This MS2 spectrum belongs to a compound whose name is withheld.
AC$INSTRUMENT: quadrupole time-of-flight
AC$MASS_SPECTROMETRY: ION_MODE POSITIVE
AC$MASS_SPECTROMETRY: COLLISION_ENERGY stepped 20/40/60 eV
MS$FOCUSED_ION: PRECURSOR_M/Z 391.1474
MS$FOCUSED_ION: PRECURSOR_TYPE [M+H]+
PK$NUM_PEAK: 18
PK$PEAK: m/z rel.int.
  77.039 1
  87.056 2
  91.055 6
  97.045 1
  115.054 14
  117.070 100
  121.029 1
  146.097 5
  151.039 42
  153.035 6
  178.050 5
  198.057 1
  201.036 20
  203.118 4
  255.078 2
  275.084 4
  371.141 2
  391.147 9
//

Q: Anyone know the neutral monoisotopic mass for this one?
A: 390.1391
Q: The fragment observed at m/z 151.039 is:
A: C8H7O3+
Q: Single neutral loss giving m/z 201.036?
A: C11H14N2O
Q: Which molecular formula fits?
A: C20H20F2N2O4
Q: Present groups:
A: urea; benzene ring
Q: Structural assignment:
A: C(F)(F)Oc1cc2c(cc1CNC(=O)N(C)C1CCc3ccccc31)OCO2
